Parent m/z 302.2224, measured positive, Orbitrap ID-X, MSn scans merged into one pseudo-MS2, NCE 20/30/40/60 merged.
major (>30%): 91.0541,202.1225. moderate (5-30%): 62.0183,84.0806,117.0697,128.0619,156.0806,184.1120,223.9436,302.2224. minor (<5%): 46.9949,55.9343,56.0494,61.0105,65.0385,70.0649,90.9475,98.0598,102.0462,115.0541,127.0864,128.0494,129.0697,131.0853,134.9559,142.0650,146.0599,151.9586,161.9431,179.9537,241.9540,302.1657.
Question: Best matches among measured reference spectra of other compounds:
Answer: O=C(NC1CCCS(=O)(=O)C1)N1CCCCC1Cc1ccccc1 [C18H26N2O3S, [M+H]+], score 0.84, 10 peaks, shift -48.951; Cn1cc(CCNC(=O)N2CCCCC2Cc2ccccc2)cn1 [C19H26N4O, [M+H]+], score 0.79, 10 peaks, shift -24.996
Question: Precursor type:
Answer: [M+H]+
Question: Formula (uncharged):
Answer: C18H27N3O
Question: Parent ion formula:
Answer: C18H28N3O+
Question: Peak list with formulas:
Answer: 202.1225 C13H16NO+, 184.1120 C13H14N+, 91.0541 C7H7+
Question: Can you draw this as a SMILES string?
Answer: CN1CCN(C(=O)N2CCCCC(c3ccccc3)C2)CC1
Question: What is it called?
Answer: (4-methylpiperazin-1-yl)(3-phenylazepan-1-yl)methanone
